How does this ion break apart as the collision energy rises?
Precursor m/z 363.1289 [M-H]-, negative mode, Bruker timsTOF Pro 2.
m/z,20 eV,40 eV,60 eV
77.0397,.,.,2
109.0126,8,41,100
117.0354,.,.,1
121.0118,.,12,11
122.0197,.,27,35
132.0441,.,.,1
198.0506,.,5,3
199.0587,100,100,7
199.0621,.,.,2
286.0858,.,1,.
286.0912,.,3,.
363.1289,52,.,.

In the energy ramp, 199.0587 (C13H11S-) starts as the base peak and 109.0126 (C6H5S-) ends as it.
FORMULA	C20H20N4OS
NAME	2-phenyl-2-(phenylsulfanyl)-N-({5H,6H,7H-pyrrolo[2,1-c][1,2,4]triazol-3-yl}methyl)acetamide
SMILES	O=C(NCc1nnc2n1CCC2)C(Sc1ccccc1)c1ccccc1
